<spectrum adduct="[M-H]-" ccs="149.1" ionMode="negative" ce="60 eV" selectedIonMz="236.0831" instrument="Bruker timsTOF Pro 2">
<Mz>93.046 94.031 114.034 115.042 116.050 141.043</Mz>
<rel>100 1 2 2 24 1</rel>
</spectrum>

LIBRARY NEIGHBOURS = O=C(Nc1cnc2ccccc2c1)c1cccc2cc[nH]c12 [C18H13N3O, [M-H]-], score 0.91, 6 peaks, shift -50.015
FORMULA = C14H11N3O
FRAGMENTS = 116.050 C8H6N-, 93.046 C5H5N2-
SMILES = O=C(Nc1ccncc1)c1cccc2cc[nH]c12
